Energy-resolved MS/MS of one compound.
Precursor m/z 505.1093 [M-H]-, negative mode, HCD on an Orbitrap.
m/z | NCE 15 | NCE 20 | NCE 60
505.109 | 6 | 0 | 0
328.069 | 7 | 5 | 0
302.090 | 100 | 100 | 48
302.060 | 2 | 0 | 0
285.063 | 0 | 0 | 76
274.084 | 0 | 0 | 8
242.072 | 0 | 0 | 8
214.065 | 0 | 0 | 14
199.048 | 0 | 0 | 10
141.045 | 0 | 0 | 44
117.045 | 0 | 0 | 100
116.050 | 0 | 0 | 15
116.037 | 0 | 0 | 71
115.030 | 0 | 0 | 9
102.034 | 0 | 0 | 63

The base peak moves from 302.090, C16H11F3N3-, at the lowest energy to 117.045, C7H5N2-, at the highest.
Fragments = 302.090 C16H11F3N3-, 285.063 C16H8F3N2-, 141.045 C9H5N2-, 117.045 C7H5N2-, 116.050 C8H6N-, 116.037 C7H4N2-, 102.034 C7H4N-
Formula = C24H16F6N4O2
Name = Metaflumizone
Smiles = N#Cc1ccc(CC(=NNC(=O)Nc2ccc(OC(F)(F)F)cc2)c2cccc(C(F)(F)F)c2)cc1
